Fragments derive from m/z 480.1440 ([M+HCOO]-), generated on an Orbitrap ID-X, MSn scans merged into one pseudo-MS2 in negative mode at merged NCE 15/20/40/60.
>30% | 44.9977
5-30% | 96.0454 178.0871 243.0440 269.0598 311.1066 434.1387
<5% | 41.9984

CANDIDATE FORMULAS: C21H18FN7O3 (+0.6 ppm), C23H22ClN5O2 (-0.9 ppm), C18H22ClF4N5O (+2.1 ppm), C17H27Cl2F4N3O (-2.1 ppm), C28H21NO4 (-2.9 ppm); 93 CHNOPSFCl formulas within 5 ppm
FORMULA: C23H22ClN5O2
FRAGMENTS: 434.1387 C23H21ClN5O2-, 311.1066 C17H16ClN4-, 96.0454 C5H6NO-
DIAGNOSTIC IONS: 41.9984 = cyanate
SMILES: O=C(NCc1ccco1)C1CCCN(c2nccn3nc(-c4ccccc4Cl)cc23)C1
NAME: 1-[2-(2-CHLOROPHENYL)PYRAZOLO[1,5-A]PYRAZIN-4-YL]-N-[(FURAN-2-YL)METHYL]PIPERIDINE-3-CARBOXAMIDE
